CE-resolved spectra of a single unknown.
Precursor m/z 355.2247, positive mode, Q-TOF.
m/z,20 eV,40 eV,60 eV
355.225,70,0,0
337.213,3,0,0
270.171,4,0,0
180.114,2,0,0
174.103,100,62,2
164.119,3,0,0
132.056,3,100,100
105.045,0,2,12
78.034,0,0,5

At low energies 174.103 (C10H12N3+) dominates the spectrum; 132.056 (C7H6N3+) does so at high energies.
adduct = [M+H]+
formula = C19H26N6O
smiles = CCn1ccnc1C1OCCC1NCc1cnc2c(cnn2C(C)C)c1
